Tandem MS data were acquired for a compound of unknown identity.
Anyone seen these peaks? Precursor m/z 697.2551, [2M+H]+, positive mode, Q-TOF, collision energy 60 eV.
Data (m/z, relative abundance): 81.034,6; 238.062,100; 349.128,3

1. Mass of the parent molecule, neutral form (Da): 348.1222
2. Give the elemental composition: C19H16N4O3
3. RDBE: 14
4. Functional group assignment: nitrile, urea, benzene ring, pyridine, furan
5. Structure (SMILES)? CN(Cc1ccco1)C(=O)Nc1ccc(Oc2cccc(C#N)c2)nc1
6. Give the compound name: 1-[6-(3-cyanophenoxy)pyridin-3-yl]-3-[(furan-2-yl)methyl]-3-methylurea
